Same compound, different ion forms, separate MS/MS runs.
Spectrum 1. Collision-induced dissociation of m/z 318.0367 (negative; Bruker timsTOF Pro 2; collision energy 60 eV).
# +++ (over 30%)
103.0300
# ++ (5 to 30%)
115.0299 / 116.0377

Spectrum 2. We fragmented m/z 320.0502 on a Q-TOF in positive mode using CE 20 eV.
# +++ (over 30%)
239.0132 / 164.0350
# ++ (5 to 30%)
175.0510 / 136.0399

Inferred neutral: 319.0440 from 318.0367 as [M-H]-, 319.0429 from 320.0502 as [M+H]+
So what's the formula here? C11H11F2N3O4S
Top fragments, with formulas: from the [M-H]- precursor, 116.0377 C7H4N2-, 115.0299 C7H3N2-
Can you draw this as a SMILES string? COC(=O)c1ccc2c(S(=O)(=O)NCC(F)F)ncn2c1
Putative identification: methyl 1-[(2,2-difluoroethyl)sulfamoyl]imidazo[1,5-a]pyridine-6-carboxylate
